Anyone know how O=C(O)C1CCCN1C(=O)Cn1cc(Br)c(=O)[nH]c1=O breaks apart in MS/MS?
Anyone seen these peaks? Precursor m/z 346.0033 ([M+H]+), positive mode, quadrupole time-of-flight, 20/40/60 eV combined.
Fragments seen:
[70.0659] 37 = C4H8N+; [104.9329] 15; [116.0710] 90 = C5H10NO2+; [131.9442] 12; [159.9394] 100; [202.9460] 73 = C5H4BrN2O2+; [230.9409] 37 = C6H4BrN2O3+
Collision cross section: 166.9
